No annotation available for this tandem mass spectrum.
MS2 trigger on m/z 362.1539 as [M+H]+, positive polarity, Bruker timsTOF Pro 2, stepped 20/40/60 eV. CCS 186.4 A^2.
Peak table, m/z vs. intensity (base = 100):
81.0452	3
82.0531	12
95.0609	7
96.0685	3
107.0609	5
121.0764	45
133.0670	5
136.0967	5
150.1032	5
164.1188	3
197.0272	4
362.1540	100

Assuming [M+H]+, what neutral mass results? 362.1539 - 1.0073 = 361.1466 Da.
formula_candidates=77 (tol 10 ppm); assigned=C18H23N3O3S; error=+1.7 ppm; rdbe=9
Fragment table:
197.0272 C9H9O3S+, loss of C9H15N3
164.1188 C9H14N3+, loss of C9H10O3S
150.1032 C8H12N3+, loss of C10H12O3S
121.0764 C7H9N2+, loss of C11H15NO3S
107.0609 C6H7N2+, loss of C12H17NO3S
95.0609 C5H7N2+, loss of C13H17NO3S
82.0531 C4H6N2+, loss of C14H18NO3S
81.0452 C4H5N2+, loss of C14H19NO3S
Fragmentation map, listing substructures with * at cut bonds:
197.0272 *S(=O)(=O)c1ccc2c(c1)CC(C)O2
164.1188 *N(C)CC1CCc2nccn2C1
150.1032 *N(*)CC1CCc2nccn2C1
121.0764 *C1CCc2nccn2C1
The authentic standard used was N-({5H,6H,7H,8H-imidazo[1,2-a]pyridin-6-yl}methyl)-N,2-dimethyl-2,3-dihydro-1-benzofuran-5-sulfonamide, C18H23N3O3S, SMILES CC1Cc2cc(S(=O)(=O)N(C)CC3CCc4nccn4C3)ccc2O1.
